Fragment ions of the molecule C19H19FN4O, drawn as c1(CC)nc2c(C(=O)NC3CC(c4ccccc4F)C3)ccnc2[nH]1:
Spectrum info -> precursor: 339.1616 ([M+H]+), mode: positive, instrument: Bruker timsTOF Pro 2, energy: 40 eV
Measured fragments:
m/z: 92.0495, ab: 2
m/z: 109.0452, ab: 74
m/z: 118.0404, ab: 3
m/z: 119.0608, ab: 4
m/z: 121.0452, ab: 5
m/z: 128.0626, ab: 4
m/z: 129.0702, ab: 14
m/z: 133.0455, ab: 2
m/z: 134.0532, ab: 12
m/z: 146.0718, ab: 70
m/z: 147.0668, ab: 18
m/z: 149.0767, ab: 72
m/z: 173.0830, ab: 11
m/z: 174.0668, ab: 100
m/z: 191.0927, ab: 2
m/z: 217.1083, ab: 5
